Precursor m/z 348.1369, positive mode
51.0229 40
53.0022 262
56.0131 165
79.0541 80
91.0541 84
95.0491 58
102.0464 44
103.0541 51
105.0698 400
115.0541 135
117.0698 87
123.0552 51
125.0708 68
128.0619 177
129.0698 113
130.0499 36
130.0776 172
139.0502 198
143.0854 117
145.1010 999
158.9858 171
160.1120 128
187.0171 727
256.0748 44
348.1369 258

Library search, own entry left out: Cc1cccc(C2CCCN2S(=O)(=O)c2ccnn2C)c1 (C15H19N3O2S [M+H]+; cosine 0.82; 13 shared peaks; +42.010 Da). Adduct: [M+H]+. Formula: C17H21N3O3S. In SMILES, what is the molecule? Cc1cccc(C2CCCN2S(=O)(=O)c2cnn3c2OCCC3)c1. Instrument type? Orbitrap ID-X, MSn scans merged into one pseudo-MS2. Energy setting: NCE 20/30/40/60 merged.
